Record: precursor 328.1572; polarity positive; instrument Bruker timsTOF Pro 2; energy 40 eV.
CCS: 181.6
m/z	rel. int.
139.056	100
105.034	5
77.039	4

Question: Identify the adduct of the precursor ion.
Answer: [M+H]+
Question: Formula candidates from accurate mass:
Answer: C17H18FN5O (+1.2 ppm), C9H22FN7O3S (+3.2 ppm), C9H25N7O2S2 (-3.6 ppm), C20H17N5 (+4.7 ppm), C12H18F5N5 (+5.2 ppm); 36 CHNOPSFCl formulas within 10 ppm
Question: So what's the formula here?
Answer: C17H18FN5O
Question: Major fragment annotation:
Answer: 139.056 C8H8FO+, 105.034 C7H5O+, 77.039 C6H5+
Question: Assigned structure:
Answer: COc1ccc(CN2CCN(c3nccnc3C#N)CC2)cc1F
Question: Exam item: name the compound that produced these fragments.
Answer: 3-{4-[(3-fluoro-4-methoxyphenyl)methyl]piperazin-1-yl}pyrazine-2-carbonitrile
